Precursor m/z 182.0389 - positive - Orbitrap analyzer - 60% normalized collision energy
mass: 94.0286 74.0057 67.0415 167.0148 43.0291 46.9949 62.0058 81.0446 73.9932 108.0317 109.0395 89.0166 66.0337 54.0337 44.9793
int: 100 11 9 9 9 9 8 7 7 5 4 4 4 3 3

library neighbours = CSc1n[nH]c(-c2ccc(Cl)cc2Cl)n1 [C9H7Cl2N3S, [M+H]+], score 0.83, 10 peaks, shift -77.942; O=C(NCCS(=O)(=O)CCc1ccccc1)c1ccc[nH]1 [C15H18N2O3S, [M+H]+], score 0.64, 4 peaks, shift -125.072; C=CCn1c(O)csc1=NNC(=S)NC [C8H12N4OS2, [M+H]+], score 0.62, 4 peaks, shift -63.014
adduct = [M+H]+
candidate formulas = C4H8FN3O2S (-2.8 ppm), C7H7N3OS (+3.5 ppm)
formula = C7H7N3OS
rdbe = 6
groups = thioether, furan
smiles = CSc1n[nH]c(-c2ccco2)n1
